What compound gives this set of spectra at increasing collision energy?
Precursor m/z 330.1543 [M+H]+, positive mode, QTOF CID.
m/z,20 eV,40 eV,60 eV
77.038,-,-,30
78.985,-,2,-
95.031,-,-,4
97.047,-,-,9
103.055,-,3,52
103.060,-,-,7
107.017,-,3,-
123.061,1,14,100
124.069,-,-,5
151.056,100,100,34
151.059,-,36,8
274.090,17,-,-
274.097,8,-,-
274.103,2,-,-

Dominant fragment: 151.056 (C9H8FO+) at low energy, 123.061 (C8H8F+) at high energy.
Peak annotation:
151.056 C9H8FO+, 123.061 C8H8F+, 77.038 C6H5+
Neutral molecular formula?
C16H24FNO3S
Output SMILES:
Cc1cc(C(=O)N(CCS(C)(=O)=O)C(C)(C)C)cc(C)c1F
